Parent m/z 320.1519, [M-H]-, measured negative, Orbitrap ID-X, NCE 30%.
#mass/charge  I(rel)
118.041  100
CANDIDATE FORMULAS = C10H21ClFN9 (-0.2 ppm), C18H19N5O (+0.7 ppm), C18H27NS2 (+2.1 ppm), C15H20FN5O2 (-2.9 ppm), C16H24N3O2P (-4.5 ppm); 13 CHNOPSFCl formulas within 5 ppm
FORMULA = C18H19N5O
FRAGMENTS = 118.041 C6H4N3-
SMILES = CCC(=NNC(=O)CCn1nnc2ccccc21)c1ccccc1
